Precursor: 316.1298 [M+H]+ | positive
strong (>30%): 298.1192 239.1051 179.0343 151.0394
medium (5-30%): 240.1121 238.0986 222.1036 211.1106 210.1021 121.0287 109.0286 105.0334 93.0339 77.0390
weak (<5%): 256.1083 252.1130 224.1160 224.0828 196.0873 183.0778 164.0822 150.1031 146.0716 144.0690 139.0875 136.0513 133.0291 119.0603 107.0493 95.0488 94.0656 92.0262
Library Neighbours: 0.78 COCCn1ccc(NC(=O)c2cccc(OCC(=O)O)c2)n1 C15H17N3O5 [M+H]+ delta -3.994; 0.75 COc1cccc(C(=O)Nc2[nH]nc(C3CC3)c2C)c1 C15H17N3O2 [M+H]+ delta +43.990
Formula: C16H17N3O4
Fragments: 298.1192 C16H16N3O3+, 179.0343 C9H7O4+, 151.0394 C8H7O3+
Smiles: Cc1c(C2CC2)n[nH]c1NC(=O)c1cccc(OCC(=O)O)c1
Instrument: Bruker timsTOF Pro 2
Collision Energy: 40 eV
Ccs: 180.0
